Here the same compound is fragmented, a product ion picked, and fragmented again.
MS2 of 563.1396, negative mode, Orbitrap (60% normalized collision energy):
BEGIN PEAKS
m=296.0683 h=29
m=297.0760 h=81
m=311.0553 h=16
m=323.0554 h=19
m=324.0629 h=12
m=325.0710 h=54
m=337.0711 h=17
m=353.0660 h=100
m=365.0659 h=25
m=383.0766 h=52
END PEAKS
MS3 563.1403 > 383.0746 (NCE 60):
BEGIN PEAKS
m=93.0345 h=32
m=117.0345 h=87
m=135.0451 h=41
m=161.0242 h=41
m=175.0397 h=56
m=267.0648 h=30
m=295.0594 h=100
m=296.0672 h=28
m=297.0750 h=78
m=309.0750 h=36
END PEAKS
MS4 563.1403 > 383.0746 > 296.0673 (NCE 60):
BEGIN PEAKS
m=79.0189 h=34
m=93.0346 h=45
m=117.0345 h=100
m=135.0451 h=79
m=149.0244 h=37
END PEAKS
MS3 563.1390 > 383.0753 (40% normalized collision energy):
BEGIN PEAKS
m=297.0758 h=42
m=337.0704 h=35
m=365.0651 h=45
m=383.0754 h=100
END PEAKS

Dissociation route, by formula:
C26H27O14- -(C6H12O6)-> C20H15O8- -(C3H3O3)-> C17H12O5-
Name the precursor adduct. [M-H]-. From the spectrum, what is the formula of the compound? C26H28O14. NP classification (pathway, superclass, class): Shikimates and Phenylpropanoids; Flavonoids; Flavones. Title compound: Vicenin-1. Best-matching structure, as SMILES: C1(O)C(c2c(O)c(C3OCC(O)C(O)C3O)c(O)c3c(=O)cc(-c4ccc(O)cc4)oc23)OC(CO)C(O)C1O. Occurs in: Passiflora incarnata, Vicia faba, Vitex polygama and others.
